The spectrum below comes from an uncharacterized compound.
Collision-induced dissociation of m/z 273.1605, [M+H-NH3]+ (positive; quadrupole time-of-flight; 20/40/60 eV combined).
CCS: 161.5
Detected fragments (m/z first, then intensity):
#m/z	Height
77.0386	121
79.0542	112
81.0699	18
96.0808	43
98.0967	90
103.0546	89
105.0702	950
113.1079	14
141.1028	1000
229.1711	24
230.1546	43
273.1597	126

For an [M+H-NH3]+ ion, the uncharged species has mass 273.1605 + 16.0193 = 289.1798 Da.
My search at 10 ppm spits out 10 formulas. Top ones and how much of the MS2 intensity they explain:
C13H24FN3O3 -1.4 ppm, 95%
C16H23N3O2 +2.6 ppm, 100%
C9H20FN9O +7.9 ppm, 97%
Alternative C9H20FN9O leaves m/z 229.1711 unexplained; C16H23N3O2 annotates it as C15H21N2+.
Note: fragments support C16H23N3O2 best. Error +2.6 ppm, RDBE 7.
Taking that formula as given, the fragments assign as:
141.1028 C7H13N2O+, loss of C9H8O
105.0702 C8H9+, loss of C8H12N2O2
98.0967 C6H12N+, loss of C10H9NO2
79.0542 C6H7+, loss of C10H14N2O2
77.0386 C6H5+, loss of C10H16N2O2; phenyl
Fragment-to-structure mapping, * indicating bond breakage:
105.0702 *Cc1cccc(C)c1
98.0967 *CC1CCCCN1*
79.0542 *c1cccc(*)c1
77.0386 *c1cccc(*)c1
Correct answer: c1c(C)cccc1CC(=O)N1CCCCC1CNC(N)=O with formula C16H23N3O2
